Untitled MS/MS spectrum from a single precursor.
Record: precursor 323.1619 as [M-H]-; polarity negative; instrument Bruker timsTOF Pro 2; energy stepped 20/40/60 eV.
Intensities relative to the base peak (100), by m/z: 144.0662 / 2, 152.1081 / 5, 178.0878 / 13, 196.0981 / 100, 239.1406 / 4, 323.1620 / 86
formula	C16H24N2O5
smiles	O=C(O)CC1CN(C(=O)C2CC(=O)N(C3CCCC3)C2)CCO1
name	2-[4-(1-cyclopentyl-5-oxopyrrolidine-3-carbonyl)morpholin-2-yl]acetic acid
